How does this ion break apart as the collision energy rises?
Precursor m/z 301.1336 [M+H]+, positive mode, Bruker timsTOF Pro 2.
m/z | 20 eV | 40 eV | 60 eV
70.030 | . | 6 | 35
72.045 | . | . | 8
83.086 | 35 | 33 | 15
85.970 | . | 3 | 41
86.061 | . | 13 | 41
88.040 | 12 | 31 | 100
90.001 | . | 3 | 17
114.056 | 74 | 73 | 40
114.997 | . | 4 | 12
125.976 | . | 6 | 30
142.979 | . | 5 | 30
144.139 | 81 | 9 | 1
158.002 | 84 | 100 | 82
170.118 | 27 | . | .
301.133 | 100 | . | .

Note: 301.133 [C12H21N4O3S+] is the top peak at low CE, replaced by 88.040 [C3H6NO2+] once the energy is high.
Fragments	170.118 C9H16NO2+; 158.002 C4H4N3O2S+; 144.139 C8H18NO+; 125.976 C3N3OS+; 114.997 C3H3N2OS+; 114.056 C5H8NO2+; 88.040 C3H6NO2+; 86.061 C4H8NO+
Formula	C12H20N4O3S
Smiles	COc1nnc(NC(=O)N2CCOCC2CC(C)C)s1
